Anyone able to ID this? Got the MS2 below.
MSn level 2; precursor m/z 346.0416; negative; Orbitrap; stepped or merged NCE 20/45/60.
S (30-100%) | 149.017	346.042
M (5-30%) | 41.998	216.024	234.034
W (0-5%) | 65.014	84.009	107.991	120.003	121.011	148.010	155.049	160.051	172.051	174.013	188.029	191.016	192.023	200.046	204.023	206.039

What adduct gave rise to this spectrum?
[M-H]-
Anyone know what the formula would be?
C16H14ClN3O2S
Tentative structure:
O=C(NCC(O)c1cccc(Cl)c1)c1cn[nH]c1-c1ccsc1
